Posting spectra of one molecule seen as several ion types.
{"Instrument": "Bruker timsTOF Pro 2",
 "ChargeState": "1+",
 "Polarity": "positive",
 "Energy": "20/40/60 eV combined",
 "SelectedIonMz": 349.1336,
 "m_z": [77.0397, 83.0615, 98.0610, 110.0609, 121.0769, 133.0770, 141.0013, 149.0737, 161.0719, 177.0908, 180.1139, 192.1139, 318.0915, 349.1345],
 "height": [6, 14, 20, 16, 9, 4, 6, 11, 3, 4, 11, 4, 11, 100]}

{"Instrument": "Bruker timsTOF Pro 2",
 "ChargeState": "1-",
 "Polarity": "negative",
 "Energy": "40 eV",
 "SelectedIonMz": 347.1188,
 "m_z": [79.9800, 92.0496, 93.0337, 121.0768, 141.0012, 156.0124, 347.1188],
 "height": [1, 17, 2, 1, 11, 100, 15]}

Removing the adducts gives 348.1263 from 349.1336 as [M+H]+, 348.1261 from 347.1188 as [M-H]-.
1. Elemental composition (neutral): C16H20N4O3S
2. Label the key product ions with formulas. from the [M-H]- precursor, 156.0124 C6H6NO2S-, 141.0012 C6H5O2S-, 92.0496 C6H6N-
3. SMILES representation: c1ccccc1S(=O)(=O)NCC1CC(=O)N(C)C1c1nccn1C
